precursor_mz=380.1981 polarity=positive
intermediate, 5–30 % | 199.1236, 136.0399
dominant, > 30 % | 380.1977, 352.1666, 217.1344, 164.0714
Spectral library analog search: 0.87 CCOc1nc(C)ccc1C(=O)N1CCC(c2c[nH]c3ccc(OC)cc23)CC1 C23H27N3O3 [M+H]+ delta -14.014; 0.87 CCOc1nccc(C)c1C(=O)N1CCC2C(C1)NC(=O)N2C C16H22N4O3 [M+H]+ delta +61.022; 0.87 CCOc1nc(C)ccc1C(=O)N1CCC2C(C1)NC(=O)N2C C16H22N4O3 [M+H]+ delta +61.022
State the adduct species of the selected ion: [M+H]+
What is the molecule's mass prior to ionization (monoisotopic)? 379.1896
Elemental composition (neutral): C22H25N3O3
Fragment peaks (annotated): 352.1666 C20H22N3O3+; 217.1344 C13H17N2O+; 164.0714 C9H10NO2+
What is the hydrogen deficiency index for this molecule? 12
Can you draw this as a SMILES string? CCOc1nc(C)ccc1C(=O)N1CCC(C2C(=O)Nc3ccccc32)CC1
Instrument: Bruker timsTOF Pro 2
CE: 20 eV
CCS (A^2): 194.5
